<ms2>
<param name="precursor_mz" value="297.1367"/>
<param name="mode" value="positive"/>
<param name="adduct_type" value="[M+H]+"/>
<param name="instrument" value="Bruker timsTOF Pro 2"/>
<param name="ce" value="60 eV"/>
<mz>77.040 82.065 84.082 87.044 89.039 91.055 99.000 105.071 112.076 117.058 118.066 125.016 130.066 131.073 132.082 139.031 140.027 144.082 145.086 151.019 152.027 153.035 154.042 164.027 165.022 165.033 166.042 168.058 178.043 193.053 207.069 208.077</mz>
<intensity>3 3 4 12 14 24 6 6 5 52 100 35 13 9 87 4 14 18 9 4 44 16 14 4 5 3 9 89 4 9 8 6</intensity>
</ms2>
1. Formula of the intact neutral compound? C15H21ClN2O2
2. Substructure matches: carboxylic acid, tertiary amine, aniline nitrogen, benzene ring, piperazine, aryl chloride
3. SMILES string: C(CCC(=O)O)N1CCN(c2cc(Cl)ccc2C)CC1
